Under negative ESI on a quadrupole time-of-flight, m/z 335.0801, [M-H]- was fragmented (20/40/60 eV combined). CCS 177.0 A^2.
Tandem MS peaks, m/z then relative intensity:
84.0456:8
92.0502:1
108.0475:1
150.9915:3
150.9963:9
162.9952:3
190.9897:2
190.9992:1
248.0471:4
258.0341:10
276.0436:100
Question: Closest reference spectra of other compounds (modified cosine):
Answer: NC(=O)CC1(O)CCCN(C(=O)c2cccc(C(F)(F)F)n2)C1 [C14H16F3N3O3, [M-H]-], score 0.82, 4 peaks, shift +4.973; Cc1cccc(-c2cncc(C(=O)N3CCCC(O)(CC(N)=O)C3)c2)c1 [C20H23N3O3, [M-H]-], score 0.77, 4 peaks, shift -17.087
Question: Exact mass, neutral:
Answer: 336.0877
Question: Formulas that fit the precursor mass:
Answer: C20H11F3N2 (-0.2 ppm), C16H17ClN2O4 (-0.9 ppm), C9H11F3N8O3 (-9.7 ppm); 98 CHNOPSFCl formulas within 10 ppm
Question: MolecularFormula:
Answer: C16H17ClN2O4
Question: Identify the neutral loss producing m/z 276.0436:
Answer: C2H5NO
Question: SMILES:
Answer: NC(=O)CC1(O)CCCN(C(=O)c2cc3cc(Cl)ccc3o2)C1
